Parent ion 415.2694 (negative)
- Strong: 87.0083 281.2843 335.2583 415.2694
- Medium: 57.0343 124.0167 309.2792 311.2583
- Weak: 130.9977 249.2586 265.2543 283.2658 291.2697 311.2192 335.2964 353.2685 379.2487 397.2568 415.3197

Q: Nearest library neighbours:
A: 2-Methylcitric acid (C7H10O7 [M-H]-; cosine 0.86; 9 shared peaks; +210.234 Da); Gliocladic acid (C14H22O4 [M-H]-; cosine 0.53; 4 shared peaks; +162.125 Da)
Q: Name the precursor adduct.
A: [M-H]-
Q: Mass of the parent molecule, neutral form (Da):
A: 416.2774
Q: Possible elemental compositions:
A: C23H39ClF2N2 (-0.7 ppm), C22H40O7 (-1.7 ppm), C18H36F4N4O2 (-1.8 ppm), C15H37FN6O6 (+2.0 ppm), C20H39F3O5 (+4.1 ppm); 22 CHNOPSFCl formulas within 5 ppm
Q: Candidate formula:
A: C22H40O7
Q: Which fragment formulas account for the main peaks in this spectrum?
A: 335.2583 C21H35O3-, 311.2583 C19H35O3-, 309.2792 C20H37O2-, 281.2843 C19H37O-, 87.0083 C3H3O3-
Q: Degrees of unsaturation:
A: 3
Q: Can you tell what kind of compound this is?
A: Organic acids and derivatives / Carboxylic acids and derivatives
Q: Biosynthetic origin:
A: Fatty acids / Fatty Acids and Conjugates
Q: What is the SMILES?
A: C(CCCCCCCCC)CCCCCCC(C(=O)O)C(O)(CC(=O)O)C(=O)O
Q: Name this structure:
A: Agaric acid
Q: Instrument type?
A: Orbitrap ID-X
Q: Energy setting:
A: merged NCE 20/30/60
